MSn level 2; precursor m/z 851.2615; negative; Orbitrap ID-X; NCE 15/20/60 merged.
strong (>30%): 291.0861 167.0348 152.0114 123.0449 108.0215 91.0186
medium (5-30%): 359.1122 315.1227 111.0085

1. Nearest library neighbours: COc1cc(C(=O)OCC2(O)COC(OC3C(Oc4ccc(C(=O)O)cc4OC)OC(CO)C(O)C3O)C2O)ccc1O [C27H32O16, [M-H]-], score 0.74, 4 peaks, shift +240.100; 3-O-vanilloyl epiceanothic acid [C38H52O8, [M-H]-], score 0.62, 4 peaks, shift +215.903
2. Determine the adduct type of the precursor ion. [M-H]-
3. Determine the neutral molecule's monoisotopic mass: 852.2688
4. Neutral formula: C39H48O21
5. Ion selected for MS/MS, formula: C39H47O21-
6. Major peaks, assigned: 291.0861 C15H15O6-; 167.0348 C8H7O4-; 152.0114 C7H4O4-; 123.0449 C7H7O2-; 108.0215 C6H4O2-
7. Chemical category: Phenylpropanoids and polyketides > Tannins > Hydrolyzable tannins
8. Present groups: ester, phenol, alcohol, methoxy, glycoside, benzene ring
9. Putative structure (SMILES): COC(=O)C1=COC(OC2OC(CO)C(O)C(O)C2O)C(=CCOC(=O)c2ccc(OC3OC(CO)C(O)C(O)C3O)c(OC)c2)C1CC(=O)OCCc1ccc(O)cc1
